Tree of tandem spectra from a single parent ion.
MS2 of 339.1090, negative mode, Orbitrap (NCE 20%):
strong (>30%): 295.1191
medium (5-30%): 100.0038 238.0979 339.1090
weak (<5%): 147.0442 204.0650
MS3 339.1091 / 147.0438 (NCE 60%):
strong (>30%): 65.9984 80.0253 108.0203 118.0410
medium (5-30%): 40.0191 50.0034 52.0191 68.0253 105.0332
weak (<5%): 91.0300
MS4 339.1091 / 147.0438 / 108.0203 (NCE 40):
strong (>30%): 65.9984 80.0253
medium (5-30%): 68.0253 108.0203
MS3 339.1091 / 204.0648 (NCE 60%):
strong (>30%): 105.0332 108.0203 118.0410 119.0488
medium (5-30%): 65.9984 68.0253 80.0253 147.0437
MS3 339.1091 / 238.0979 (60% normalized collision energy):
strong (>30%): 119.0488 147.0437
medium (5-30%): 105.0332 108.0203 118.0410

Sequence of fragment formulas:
C17H15N4O4-, minus C10H10NO3 gives C7H5N3O-, minus C3H3 gives C4H2N3O-
C17H15N4O4-, minus C8H7O2 gives C9H8N4O2-
C17H15N4O4-, minus C3H3NO3 gives C14H12N3O-
Q: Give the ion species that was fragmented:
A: [M-H]-
Q: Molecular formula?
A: C17H16N4O4
Q: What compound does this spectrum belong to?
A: Enarodustat
Q: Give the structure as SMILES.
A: C(NC(=O)c1c(=O)cc(CCc2ccccc2)n2[nH]cnc12)C(=O)O
